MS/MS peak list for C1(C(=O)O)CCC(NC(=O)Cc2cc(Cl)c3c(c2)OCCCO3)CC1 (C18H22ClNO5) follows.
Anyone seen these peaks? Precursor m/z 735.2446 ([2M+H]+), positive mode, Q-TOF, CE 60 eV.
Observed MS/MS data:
{[126.092,100%] [C7H12NO+] | [197.037,71%] [C10H10ClO2+] | [242.058,25%] [C11H13ClNO3+] | [144.102,23%] [C7H14NO2+] | [127.076,8%] [C7H11O2+] | [225.032,7%] [C11H10ClO3+] | [322.121,7%] [C17H21ClNO3+] | [81.070,5%] [C6H9+] | [109.065,3%] [C7H9O+] | [169.005,2%] [C8H6ClO2+]}
